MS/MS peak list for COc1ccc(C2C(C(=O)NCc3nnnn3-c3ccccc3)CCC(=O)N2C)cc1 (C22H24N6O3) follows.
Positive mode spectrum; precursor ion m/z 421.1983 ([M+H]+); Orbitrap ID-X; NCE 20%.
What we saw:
[173.060, 17] = C11H9O2+; [215.070, 53] = C13H11O3+; [246.113, 100] = C14H16NO3+
